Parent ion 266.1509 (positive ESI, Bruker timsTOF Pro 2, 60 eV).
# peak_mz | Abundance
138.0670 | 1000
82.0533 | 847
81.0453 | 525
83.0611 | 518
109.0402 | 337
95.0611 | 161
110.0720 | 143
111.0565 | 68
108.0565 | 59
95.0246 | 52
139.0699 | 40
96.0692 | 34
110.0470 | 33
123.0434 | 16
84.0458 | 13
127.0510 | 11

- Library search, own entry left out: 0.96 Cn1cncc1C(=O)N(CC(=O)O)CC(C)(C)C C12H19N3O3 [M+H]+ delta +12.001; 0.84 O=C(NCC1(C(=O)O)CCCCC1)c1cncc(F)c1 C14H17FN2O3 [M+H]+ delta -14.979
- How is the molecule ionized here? [M+H]+
- What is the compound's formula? C13H19N3O3
- Main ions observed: 138.0670 C6H8N3O+; 82.0533 C4H6N2+; 81.0453 C4H5N2+
- Does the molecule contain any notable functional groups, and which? carboxylic acid; amide; imidazole
- SMILES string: Cn1cncc1C(=O)N(CC(=O)O)C1CCCCC1
